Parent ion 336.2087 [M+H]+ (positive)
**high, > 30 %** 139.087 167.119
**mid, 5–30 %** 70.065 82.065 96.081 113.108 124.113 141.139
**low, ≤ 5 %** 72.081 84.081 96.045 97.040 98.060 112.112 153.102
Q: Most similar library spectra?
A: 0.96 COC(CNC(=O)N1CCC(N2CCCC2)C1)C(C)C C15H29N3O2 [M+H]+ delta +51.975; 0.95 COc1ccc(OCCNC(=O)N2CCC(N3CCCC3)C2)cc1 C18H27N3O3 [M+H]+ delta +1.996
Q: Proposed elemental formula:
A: C18H26FN3O2
Q: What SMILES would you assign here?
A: N1(C2CCN(C(=O)NCC(C)Oc3ccccc3F)C2)CCCC1
Q: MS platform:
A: Bruker timsTOF Pro 2
Q: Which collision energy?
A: 40 eV
Q: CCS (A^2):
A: 173.8
